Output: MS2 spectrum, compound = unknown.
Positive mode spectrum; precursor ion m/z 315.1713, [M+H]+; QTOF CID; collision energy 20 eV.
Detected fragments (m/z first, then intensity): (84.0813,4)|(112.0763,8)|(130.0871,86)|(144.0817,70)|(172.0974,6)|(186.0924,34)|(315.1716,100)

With [M+H]+ as the ion type, we get M = 315.1713 - 1.0073 = 314.1640.
10 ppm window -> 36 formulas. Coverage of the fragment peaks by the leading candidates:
C9H24FN6O3P +2.8 ppm, 100%
C18H22N2O3 +3.1 ppm, 100%
C8H20F2N8O3 +4.4 ppm, 100%
C11H19FN8O2 +8.0 ppm, 97%
Result: C18H22N2O3 (+3.1 ppm, RDBE 9). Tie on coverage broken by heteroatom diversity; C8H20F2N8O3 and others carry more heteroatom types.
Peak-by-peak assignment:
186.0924 C12H12NO+, loss of C6H11NO2
172.0974 C8H14NO3+, loss of C10H9N
144.0817 C10H10N+, loss of C8H13NO3
130.0871 C6H12NO2+, loss of C12H11NO
112.0763 C6H10NO+, loss of C12H13NO2
84.0813 C5H10N+, loss of C13H13NO3
The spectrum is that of 3-methyl-1-[3-(7-methyl-1H-indol-3-yl)propanoyl]pyrrolidine-3-carboxylic acid, C18H22N2O3, SMILES c12[nH]cc(CCC(=O)N3CCC(C)(C(=O)O)C3)c1cccc2C.
Why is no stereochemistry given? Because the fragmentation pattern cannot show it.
